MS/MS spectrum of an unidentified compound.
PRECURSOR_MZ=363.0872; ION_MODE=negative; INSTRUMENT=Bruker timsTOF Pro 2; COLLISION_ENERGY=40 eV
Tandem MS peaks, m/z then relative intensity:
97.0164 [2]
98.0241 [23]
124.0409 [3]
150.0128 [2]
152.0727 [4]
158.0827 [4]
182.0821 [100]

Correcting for [M-H]-, the parent compound comes out at 363.0872 + 1.0073 = 364.0945 Da.
Mass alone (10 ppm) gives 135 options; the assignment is C16H17ClN4O4, error +1.8 ppm, RDBE 10.
Given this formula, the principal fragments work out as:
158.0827 C7H12NO3-, loss of C9H4ClN3O
152.0727 C8H10NO2-, loss of C8H6ClN3O2
124.0409 C6H6NO2-, loss of C10H10ClN3O2
98.0241 C4H4NO2-, loss of C12H12ClN3O2
Substructures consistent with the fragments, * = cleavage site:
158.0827 *N(CC(=O)O)C1CCOCC1
124.0409 *C(=O)N(*)C1CCOCC1
Verdict: O=C(O)CN(C(=O)c1cn(-c2ccccc2Cl)nn1)C1CCOCC1 (formula C16H17ClN4O4).
